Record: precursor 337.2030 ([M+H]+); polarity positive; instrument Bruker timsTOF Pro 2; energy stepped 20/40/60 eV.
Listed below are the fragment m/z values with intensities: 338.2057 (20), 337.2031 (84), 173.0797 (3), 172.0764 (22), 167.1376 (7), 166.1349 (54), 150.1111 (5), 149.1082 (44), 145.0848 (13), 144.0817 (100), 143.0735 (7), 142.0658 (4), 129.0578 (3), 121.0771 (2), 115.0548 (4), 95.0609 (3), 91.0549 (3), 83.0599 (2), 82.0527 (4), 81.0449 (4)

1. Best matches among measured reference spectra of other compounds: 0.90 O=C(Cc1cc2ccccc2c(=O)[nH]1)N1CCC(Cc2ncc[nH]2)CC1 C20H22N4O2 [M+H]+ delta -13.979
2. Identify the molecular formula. C20H24N4O
3. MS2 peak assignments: 172.0764 C11H10NO+; 166.1349 C9H16N3+; 149.1082 C9H13N2+; 144.0817 C10H10N+; 143.0735 C10H9N+; 142.0658 C10H8N+; 82.0527 C4H6N2+; 81.0449 C4H5N2+
4. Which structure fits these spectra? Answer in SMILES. n1cc[nH]c1CC1CCN(C(=O)Cc2c[nH]c3c(C)cccc23)CC1
